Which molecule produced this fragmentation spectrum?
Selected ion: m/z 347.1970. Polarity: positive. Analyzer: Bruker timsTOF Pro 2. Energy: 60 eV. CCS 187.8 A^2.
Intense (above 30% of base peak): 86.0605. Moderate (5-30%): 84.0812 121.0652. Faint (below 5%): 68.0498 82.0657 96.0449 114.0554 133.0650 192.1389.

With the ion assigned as [M+H]+, the free molecule has mass 347.1970 - 1.0073 = 346.1897.
10 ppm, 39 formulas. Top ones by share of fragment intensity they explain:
C12H26N8O2S -0.6 ppm, 100%
C19H26N2O4 +1.3 ppm, 100%
C13H27N6O3P +4.3 ppm, 100%
C15H22N8O2 +9.1 ppm, 100%
Coverage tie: C19H26N2O4 and C15H22N8O2. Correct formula C19H26N2O4, mass error +1.3 ppm, RDBE 8.
MS2 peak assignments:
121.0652 C8H9O+, loss of C11H18N2O3
86.0605 C4H8NO+, loss of C15H19NO3
84.0812 C5H10N+, loss of C14H17NO4; tetrahydropyridinium (piperidine type)
Suggested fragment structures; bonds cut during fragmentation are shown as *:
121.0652 *C(*)c1ccc(OC)cc1
84.0812 *C1CCN(*)CC1
We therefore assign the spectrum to COc1ccc(C2CCN(C(=O)C3CN(C(C)=O)CCO3)CC2)cc1, a compound of formula C19H26N2O4.
